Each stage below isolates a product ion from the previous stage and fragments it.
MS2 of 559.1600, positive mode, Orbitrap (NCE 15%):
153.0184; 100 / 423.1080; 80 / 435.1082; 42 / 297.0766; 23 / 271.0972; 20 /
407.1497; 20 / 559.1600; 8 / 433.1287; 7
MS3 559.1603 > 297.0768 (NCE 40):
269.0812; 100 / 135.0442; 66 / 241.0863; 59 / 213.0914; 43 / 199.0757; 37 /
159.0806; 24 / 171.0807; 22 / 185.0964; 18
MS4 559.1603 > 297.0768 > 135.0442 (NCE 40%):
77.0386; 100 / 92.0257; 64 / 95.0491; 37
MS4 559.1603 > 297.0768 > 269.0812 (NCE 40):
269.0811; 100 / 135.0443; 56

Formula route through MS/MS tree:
C31H27O10+ -(C14H14O5)-> C17H13O5+ -(C9H6O3)-> C8H7O2+
C31H27O10+ -(C14H14O5)-> C17H13O5+ -(CO)-> C16H13O4+
1. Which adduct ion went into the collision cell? [M+H]+
2. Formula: C31H26O10
3. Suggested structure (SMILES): C1(c2c(O)cc3c(c2O)CC(O)C(c2ccc(O)cc2)O3)C(=O)c2c(O)cc(O)cc2OC1c1ccc(OC)cc1
